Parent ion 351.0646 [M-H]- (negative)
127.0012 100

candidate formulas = C14H11F3N6S (+0.2 ppm), C16H17FN2O2S2 (+0.9 ppm), C13H21ClF4S2 (+2.7 ppm), C10H19F2O9P (-4.5 ppm); 67 CHNOPSFCl formulas within 5 ppm
formula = C16H17FN2O2S2
precursor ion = C16H16FN2O2S2-
rdbe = 9
groups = amide; ketone; thioether; benzene ring; thiazole; aryl fluoride
smiles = CC(=O)c1sc(NC(=O)CCCSc2ccc(F)cc2)nc1C
instrument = Orbitrap ID-X
collision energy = 60% (normalized)
